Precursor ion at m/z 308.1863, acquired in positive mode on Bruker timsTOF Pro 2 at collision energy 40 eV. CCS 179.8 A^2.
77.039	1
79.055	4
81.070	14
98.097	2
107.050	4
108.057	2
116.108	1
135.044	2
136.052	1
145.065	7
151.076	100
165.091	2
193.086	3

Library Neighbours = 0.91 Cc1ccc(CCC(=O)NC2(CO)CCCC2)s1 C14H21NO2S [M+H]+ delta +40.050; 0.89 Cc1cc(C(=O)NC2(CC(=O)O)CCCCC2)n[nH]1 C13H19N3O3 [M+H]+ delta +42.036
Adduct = [M+H]+
Neutral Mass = 307.1784
Formula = C17H25NO4
Fragments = 151.076 C9H11O2+; 145.065 C10H9O+; 107.050 C7H7O+; 81.070 C6H9+; 79.055 C6H7+
Diagnostic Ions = 107.050 = hydroxybenzyl
Groups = amide; alcohol; methoxy; benzene ring
Smiles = COc1ccc(CCC(=O)NC2CCC(O)CC2)cc1OC
